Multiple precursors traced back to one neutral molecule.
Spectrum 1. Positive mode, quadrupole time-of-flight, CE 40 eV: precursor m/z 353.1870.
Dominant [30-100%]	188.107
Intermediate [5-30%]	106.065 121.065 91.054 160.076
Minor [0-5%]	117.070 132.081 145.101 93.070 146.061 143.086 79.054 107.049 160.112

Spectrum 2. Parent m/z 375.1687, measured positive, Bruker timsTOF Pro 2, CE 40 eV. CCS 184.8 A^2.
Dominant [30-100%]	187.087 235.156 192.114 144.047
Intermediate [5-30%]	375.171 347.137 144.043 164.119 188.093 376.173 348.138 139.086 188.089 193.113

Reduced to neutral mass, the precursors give 352.1797 from 353.1870 as [M+H]+; 352.1795 from 375.1687 as [M+Na]+.
What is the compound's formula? C21H24N2O3. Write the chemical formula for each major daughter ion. from the [M+H]+ precursor, 188.107 C12H14NO+; 160.076 C10H10NO+; 121.065 C8H9O+; 106.065 C7H8N+; 91.054 C7H7+. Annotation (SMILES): COc1ccccc1CC(=O)NCc1cccc(NC(=O)C2CCC2)c1. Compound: N-(3-{[2-(2-methoxyphenyl)acetamido]methyl}phenyl)cyclobutanecarboxamide.
